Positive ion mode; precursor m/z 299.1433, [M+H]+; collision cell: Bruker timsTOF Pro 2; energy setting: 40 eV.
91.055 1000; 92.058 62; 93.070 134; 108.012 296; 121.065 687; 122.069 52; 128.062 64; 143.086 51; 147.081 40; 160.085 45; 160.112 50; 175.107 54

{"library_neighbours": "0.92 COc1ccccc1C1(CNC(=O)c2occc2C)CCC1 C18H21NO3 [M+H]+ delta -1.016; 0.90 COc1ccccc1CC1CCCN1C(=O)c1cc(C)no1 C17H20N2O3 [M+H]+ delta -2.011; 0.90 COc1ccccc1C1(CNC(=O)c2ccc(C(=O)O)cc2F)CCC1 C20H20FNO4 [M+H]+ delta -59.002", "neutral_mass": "298.1351", "formula": "C14H22N2O3S", "diagnostic_ions": "91.055 = benzyl/tropylium", "smiles": "COc1ccccc1CC1CCCN1S(=O)(=O)N(C)C"}
